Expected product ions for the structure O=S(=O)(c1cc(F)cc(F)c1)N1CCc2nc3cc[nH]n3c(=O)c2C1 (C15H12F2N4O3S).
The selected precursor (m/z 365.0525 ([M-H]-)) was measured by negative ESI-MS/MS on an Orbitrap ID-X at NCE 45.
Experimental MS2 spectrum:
strong (>30%): 160.0507
medium (5-30%): 113.0202 [C6H3F2-] 176.9817 187.0615
